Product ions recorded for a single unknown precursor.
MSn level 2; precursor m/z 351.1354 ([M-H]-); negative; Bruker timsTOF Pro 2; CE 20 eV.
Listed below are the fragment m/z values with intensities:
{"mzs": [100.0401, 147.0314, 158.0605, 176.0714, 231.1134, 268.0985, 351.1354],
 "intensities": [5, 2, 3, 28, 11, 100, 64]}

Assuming [M-H]-, subtracting the adduct gives 351.1354 + 1.0073 = 352.1427 Da for the neutral.
At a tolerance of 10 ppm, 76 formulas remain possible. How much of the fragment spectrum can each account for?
C13H20N8O2S -0.9 ppm, 100%
C20H20N2O4 +1.0 ppm, 100%
C17H21FN2O5 -2.2 ppm, 100%
C15H21ClN6O2 +3.5 ppm, 100%
Result: C20H20N2O4 (+1.0 ppm, RDBE 12). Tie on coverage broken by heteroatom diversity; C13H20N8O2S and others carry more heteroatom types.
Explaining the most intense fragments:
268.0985 C16H14NO3-, loss of C4H5NO
231.1134 C13H15N2O2-, loss of C7H4O2
176.0714 C10H10NO2-, loss of C10H9NO2
100.0401 C4H6NO2-, loss of C16H13NO2
Structure: O=C(CN1C(=O)CCOc2ccccc21)NC1CCOc2ccccc21 (C20H20N2O4).
